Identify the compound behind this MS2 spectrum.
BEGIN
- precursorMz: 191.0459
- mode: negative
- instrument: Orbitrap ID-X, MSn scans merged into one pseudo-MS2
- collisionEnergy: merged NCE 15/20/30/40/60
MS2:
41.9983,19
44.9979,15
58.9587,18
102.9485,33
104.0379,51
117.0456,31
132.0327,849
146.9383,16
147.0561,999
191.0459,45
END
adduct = [M-H]-
formula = C9H8N2O3
smiles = c12ccccc1[nH]c(=O)n2CC(=O)O
